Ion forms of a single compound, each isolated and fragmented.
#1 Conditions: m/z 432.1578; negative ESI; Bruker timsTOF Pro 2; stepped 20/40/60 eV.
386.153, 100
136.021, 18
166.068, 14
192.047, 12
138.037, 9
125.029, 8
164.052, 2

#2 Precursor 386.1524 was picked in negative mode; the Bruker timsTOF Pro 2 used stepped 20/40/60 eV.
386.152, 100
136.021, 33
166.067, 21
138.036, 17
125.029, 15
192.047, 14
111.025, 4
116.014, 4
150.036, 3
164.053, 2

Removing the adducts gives 387.1596 from 432.1578 as [M+HCOO]-; 387.1597 from 386.1524 as [M-H]-.
1. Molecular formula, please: C20H22FN3O4
2. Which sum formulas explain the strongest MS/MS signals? from the [M-H]- precursor, 192.047 C10H7FNO2-, 166.067 C9H9FNO-, 138.036 C7H5FNO-, 136.021 C7H3FNO-, 125.029 C6H4FNO-
3. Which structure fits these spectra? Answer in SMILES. O=C(CN1CCOc2cc(F)ccc21)NC1CCN(C(=O)c2ccco2)CC1
